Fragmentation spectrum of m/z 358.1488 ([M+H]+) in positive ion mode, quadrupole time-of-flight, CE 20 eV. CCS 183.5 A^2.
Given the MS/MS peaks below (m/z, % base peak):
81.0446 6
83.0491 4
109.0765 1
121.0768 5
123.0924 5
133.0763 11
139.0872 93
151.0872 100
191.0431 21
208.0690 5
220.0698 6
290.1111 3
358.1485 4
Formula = C15H18F3N5O2
Smiles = Cc1nn(CC(F)(F)F)cc1C(=O)NCC1CCOC1c1cn[nH]c1
